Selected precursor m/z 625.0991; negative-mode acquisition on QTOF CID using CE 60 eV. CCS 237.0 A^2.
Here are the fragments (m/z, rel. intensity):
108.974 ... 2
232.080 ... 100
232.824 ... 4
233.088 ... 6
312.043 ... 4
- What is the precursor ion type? [2M-H]-
- Elemental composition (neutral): C14H16ClNO3S
- Looking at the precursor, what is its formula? C28H31Cl2N2O6S2-
- Fragment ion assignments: 232.080 C13H14NOS-
- Which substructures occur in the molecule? carboxylic acid; amide; pyrrolidine; thiophene; aryl chloride
- Which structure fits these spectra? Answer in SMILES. c1cc(Cl)sc1C(=O)N1C(C(=O)O)CC2CCCCC21
